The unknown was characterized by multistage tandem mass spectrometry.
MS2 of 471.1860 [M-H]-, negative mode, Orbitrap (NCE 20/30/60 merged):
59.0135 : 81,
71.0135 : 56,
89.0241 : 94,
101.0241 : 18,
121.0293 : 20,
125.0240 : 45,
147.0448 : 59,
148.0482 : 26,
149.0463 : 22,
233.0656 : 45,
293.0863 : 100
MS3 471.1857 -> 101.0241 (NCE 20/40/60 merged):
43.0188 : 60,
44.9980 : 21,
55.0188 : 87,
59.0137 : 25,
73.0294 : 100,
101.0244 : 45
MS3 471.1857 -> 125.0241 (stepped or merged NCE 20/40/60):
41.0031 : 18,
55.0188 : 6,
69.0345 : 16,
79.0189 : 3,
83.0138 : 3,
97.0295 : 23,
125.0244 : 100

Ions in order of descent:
C22H31O11- -(C18H26O8)-> C4H5O3-
C22H31O11- -(C16H26O8)-> C6H5O3-
{"formula": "C22H32O11", "smiles": "CC(C)=CCc1cc(OC2OC(COC3OCC(O)(CO)C3O)C(O)C(O)C2O)ccc1O"}
